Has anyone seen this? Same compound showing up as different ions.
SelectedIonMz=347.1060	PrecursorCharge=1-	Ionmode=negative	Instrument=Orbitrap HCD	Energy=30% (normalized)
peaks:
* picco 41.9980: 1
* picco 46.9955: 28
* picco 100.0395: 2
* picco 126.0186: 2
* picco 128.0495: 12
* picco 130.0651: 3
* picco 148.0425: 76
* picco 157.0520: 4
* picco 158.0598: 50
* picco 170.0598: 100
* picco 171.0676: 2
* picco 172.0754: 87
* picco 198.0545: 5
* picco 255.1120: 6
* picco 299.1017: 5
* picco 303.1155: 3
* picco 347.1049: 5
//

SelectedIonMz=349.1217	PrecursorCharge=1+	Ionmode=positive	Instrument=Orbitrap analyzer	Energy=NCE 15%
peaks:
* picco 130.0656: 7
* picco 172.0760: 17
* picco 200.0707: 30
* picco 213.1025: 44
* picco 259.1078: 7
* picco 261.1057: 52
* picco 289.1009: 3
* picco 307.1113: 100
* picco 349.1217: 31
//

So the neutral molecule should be 348.1133 from 347.1060 as [M-H]-; 348.1144 from 349.1217 as [M+H]+.
Q: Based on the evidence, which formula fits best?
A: C17H20N2O4S
Q: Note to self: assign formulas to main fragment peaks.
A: from the [M-H]- precursor, 172.0754 C11H10NO-, 170.0598 C11H8NO-, 158.0598 C10H8NO-, 148.0425 C5H10NO2S-, 46.9955 CH3S-
Q: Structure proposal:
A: CSCCC(NC(=O)Cn1cc(C(C)=O)c2ccccc21)C(=O)O
Q: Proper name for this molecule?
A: EiM08-11071
